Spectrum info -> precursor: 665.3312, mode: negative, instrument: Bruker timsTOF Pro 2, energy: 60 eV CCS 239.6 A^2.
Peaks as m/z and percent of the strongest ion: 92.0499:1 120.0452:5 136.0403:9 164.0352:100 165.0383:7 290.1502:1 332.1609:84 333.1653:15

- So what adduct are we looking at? [2M-H]-
- Provide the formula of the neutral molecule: C17H23N3O4
- Fragment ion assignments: 332.1609 C17H22N3O4-; 164.0352 C8H6NO3-; 136.0403 C7H6NO2-; 120.0452 C7H6NO-
- Structural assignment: Cc1cc(O)cc(=O)n1CC(=O)N1CCC2(CCN(C)C2=O)CC1
